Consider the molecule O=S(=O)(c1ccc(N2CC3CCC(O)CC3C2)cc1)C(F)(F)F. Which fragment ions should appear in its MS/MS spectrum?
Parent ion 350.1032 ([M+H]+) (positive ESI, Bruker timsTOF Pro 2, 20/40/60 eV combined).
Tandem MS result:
199.1362 100
350.1040 96
332.0932 81
105.0578 40
95.0859 35
238.0147 34
334.0911 7
67.0545 6
CCS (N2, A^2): 177.4
